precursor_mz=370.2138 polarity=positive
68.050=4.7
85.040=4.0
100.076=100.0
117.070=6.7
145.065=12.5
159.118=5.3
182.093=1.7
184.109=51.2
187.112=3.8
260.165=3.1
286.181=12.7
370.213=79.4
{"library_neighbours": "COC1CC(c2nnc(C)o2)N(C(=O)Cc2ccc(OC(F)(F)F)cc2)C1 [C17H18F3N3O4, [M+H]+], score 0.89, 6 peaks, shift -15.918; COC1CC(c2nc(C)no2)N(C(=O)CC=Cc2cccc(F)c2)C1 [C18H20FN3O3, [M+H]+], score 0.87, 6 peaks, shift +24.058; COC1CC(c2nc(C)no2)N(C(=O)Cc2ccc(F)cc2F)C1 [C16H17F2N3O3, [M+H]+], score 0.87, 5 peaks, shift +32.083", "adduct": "[M+H]+", "formula": "C21H27N3O3", "smiles": "COC1CC(c2nnc(C)o2)N(C(=O)CC=Cc2ccc(C(C)C)cc2)C1", "name": "1-[(2R,4S)-4-methoxy-2-(5-methyl-1,3,4-oxadiazol-2-yl)pyrrolidin-1-yl]-4-[4-(propan-2-yl)phenyl]but-3-en-1-one", "instrument": "Bruker timsTOF Pro 2", "collision_energy": "20 eV", "ccs": "199.5"}
